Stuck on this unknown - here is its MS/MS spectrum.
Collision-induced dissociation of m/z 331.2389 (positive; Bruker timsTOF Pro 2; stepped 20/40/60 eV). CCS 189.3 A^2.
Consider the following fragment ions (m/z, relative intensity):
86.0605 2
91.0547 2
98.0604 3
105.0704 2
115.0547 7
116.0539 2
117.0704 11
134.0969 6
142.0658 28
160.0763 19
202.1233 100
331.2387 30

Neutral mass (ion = [M+H]+): 331.2389 - 1.0073 = 330.2316 Da.
The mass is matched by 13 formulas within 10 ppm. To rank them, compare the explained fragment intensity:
C20H30N2O2 +2.7 ppm, 99%
C15H31ClN6 +5.3 ppm, 65%
C10H28F2N8O2 +3.9 ppm, 55%
Best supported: C20H30N2O2, mass error +2.7 ppm, RDBE 7.
Assigned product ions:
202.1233 C13H16NO+, loss of C7H15NO
160.0763 C10H10NO+, loss of C10H21NO
142.0658 C10H8N+, loss of C10H23NO2
117.0704 C9H9+, loss of C11H22N2O2
115.0547 C9H7+, loss of C11H24N2O2
Substructure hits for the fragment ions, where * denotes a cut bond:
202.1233 *CCCC(=O)N1CCc2ccccc2C1
160.0763 *C(=O)N1CCc2ccccc2C1
117.0704 *CCc1ccccc1C*
115.0547 *CCc1ccccc1C*
The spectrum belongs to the C20H30N2O2 compound CC1CC(NCCCC(=O)N2CCc3ccccc3C2)CC(C)O1.
